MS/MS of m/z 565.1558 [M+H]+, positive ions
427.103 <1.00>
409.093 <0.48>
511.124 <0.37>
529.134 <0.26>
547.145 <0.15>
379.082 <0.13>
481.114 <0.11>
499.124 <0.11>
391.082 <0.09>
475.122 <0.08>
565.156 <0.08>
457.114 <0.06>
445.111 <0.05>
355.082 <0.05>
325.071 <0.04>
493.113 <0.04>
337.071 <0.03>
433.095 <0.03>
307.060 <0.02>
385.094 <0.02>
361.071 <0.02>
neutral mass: 564.1479
formula: C26H28O14
fragments: 511.124 C26H23O11+; 427.103 C22H19O9+; 409.093 C22H17O8+
class: Phenylpropanoids and polyketides > Flavonoids > Flavonoid glycosides
np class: Shikimates and Phenylpropanoids; Flavonoids; Flavones
name: Schaftoside
smiles: O=c1cc(-c2ccc(O)cc2)oc2c(C3OCC(O)C(O)C3O)c(O)c(C3OC(CO)C(O)C(O)C3O)c(O)c12
instrument: Orbitrap ID-X
collision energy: NCE 20%
